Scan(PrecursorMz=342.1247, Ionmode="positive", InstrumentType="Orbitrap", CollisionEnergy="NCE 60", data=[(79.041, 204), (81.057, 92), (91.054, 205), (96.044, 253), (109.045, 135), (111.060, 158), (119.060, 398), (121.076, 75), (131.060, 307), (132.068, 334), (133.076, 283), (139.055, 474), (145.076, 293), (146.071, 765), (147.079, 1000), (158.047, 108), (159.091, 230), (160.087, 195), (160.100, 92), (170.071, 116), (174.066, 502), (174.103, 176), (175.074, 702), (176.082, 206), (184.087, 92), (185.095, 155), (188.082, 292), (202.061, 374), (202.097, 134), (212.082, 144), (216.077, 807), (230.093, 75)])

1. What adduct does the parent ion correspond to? [M+H]+
2. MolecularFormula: C18H16FN3O3
3. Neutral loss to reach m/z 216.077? C7H7FO
4. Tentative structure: c1ccc2nc(C)c(NC(=O)C(C)Oc3ccccc3F)c(=O)n2c1
